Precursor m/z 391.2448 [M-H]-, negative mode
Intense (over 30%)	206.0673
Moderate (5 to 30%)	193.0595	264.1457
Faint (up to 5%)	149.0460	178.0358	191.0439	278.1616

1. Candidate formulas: C24H34F2O2 (-1.6 ppm), C19H32N6O3 (-3.9 ppm), C15H36N8S2 (+4.2 ppm); 20 CHNOPSFCl formulas within 5 ppm
2. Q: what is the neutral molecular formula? C19H32N6O3
3. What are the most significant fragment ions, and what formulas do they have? 264.1457 C12H18N5O2-, 206.0673 C8H8N5O2-, 193.0595 C7H7N5O2-
4. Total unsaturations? 7
5. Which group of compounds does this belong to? Organoheterocyclic compounds > Imidazopyrimidines > Purines and purine derivatives
6. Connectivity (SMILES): CC(C)CCNC(=O)Cn1c(NCCC(C)C)nc2c1c(=O)n(C)c(=O)n2C
7. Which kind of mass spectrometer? Orbitrap ID-X
8. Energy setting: NCE 60%
